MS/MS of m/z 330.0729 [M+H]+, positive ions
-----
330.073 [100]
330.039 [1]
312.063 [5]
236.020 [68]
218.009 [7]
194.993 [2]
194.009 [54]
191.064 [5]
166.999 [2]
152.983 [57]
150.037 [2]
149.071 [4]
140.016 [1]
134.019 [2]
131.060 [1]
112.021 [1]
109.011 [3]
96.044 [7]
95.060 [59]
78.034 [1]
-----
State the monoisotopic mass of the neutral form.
329.0657
What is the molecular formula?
C16H15N3OS2
Proposed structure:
Cc1nc(-c2cccs2)c(CCC(=O)Nc2ccccn2)s1
MS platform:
Orbitrap ID-X
CE:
NCE 20/30/60 merged
